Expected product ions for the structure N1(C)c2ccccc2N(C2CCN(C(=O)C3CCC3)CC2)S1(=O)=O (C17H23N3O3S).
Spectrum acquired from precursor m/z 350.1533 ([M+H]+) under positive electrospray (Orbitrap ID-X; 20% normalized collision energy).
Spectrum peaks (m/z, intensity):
strong (>30%): 84.0804 [C5H10N+] 166.1223 [C10H16NO+] 187.1226 [C12H15N2+] 268.1114 [C12H18N3O2S+] 350.1532 [C17H24N3O3S+]
medium (5-30%): 55.0539 [C4H7+] 82.0647 [C5H8N+] 83.0487 [C5H7O+] 159.0913 [C10H11N2+] 164.1066 [C10H14NO+] 175.1227 [C11H15N2+] 204.1494 [C12H18N3+] 286.1916 [C17H24N3O+]
weak (<5%): 119.0600 [C7H7N2+] 161.1070 [C10H13N2+]
